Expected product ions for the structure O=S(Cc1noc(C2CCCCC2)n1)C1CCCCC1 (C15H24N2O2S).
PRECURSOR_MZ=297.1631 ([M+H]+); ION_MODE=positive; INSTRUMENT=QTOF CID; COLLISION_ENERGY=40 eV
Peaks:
**dominant (30-100%)** 83.086 [C6H11+]	110.097
**intermediate (5-30%)** 81.070 [C6H9+]	142.069	197.075 [C9H13N2OS+]	114.996 [C3H3N2OS+]	129.012 [C4H5N2OS+]	113.042 [C6H9S+]	89.017 [C2H5N2S+]	79.055
**minor (0-5%)** 143.028 [C5H7N2OS+]	105.012 [C2H5N2OS+]	167.064 [C8H11N2S+]	108.081	87.986	93.070	140.053
CCS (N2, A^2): 171.1
